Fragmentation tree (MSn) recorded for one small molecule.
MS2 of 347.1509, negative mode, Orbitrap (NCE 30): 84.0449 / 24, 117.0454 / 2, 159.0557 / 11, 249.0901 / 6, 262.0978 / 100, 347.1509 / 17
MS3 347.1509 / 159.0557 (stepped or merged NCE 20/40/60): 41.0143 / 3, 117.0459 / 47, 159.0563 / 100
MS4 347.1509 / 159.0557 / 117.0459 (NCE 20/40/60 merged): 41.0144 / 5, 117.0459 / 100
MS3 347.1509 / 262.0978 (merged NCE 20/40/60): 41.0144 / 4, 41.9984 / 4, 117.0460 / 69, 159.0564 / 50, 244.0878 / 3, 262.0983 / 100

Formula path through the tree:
C20H19N4O2-, minus C11H12N2O gives C9H7N2O-, minus C2H2O gives C7H5N2-
C20H19N4O2-, minus C4H7NO gives C16H12N3O-
1. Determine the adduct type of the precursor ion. [M-H]-
2. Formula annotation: C20H20N4O2
3. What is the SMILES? O=C(NC(CN1CCCC1=O)c1ccccc1)c1cccc2cn[nH]c12
